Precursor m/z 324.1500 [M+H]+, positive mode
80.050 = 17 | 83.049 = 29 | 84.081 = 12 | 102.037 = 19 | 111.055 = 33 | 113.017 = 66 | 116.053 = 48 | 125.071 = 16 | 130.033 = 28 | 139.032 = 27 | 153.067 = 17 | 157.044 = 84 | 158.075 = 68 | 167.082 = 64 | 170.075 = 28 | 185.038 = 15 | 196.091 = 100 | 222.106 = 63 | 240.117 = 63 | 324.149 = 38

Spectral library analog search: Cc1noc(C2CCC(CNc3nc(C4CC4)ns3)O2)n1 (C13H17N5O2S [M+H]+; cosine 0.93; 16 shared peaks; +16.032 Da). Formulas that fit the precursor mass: C12H26N3O3PS (-1.6 ppm), C14H21N5O2S (+3.5 ppm), C8H21ClF3N7O (-6.5 ppm), C16H22ClN3O2 (+8.3 ppm); 36 CHNOPSFCl formulas within 10 ppm. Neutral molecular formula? C14H21N5O2S. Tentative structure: Cc1noc(C2CCC(CNc3nc(C(C)(C)C)ns3)O2)n1. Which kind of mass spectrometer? Bruker timsTOF Pro 2. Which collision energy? 40 eV. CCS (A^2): 171.9.
